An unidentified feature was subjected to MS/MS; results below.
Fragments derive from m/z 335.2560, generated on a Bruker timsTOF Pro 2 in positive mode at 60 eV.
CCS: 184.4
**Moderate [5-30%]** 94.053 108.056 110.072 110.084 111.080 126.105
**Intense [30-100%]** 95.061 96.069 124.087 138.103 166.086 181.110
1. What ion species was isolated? [M+H]+
2. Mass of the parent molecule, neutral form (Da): 334.2481
3. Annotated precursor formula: C17H31N6O+
4. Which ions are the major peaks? 181.110 C8H13N4O+, 166.086 C7H10N4O+, 138.103 C7H12N3+, 124.087 C6H10N3+, 110.072 C5H8N3+, 96.069 C5H8N2+, 95.061 C5H7N2+, 94.053 C5H6N2+
5. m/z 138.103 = C7H12N3+
6. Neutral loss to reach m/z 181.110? C9H18N2
7. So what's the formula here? C17H30N6O
8. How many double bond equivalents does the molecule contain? 6
9. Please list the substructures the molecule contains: tertiary amine; aniline nitrogen; urea; imidazole
10. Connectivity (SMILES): CC1CN(C(=O)NCc2cnc(N(C)C)n2C)CCN(C2CC2)C1
11. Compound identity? 4-cyclopropyl-N-{[2-(dimethylamino)-1-methyl-1H-imidazol-5-yl]methyl}-6-methyl-1,4-diazepane-1-carboxamide
